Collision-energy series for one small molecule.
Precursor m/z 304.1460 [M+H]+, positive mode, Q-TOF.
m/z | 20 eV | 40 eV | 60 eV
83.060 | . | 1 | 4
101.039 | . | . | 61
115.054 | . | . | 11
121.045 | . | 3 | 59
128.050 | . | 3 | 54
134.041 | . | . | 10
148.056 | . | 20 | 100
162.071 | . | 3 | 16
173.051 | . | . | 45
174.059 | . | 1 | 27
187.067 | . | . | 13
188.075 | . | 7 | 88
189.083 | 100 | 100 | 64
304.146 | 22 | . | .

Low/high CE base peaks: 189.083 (C11H10FN2+) / 148.056 (C9H7FN+).
1. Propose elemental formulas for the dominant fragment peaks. 189.083 C11H10FN2+; 188.075 C11H9FN2+; 187.067 C11H8FN2+; 174.059 C10H7FN2+; 173.051 C10H6FN2+; 162.071 C10H9FN+; 148.056 C9H7FN+
2. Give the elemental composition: C16H18FN3O2
3. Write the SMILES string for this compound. Cn1ccnc1C(NC(=O)C1CCCO1)c1ccc(F)cc1
